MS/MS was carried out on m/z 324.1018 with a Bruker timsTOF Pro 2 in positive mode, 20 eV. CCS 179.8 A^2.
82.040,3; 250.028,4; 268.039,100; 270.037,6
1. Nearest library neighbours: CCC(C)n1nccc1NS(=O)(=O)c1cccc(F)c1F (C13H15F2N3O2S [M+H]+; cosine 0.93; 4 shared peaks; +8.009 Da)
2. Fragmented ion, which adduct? [M+H]+
3. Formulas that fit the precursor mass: C14H17N3O4S (+1.7 ppm), C11H15F6NO3 (-3.4 ppm), C12H16F3N3O2S (+9.3 ppm); 63 CHNOPSFCl formulas within 10 ppm
4. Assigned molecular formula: C14H17N3O4S
5. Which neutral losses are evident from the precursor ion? C4H8 (butene) to 268.039
6. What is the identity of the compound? 4-[(1-tert-butyl-1H-pyrazol-4-yl)sulfamoyl]benzoic acid
7. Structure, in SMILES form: CC(C)(C)n1cc(NS(=O)(=O)c2ccc(C(=O)O)cc2)cn1
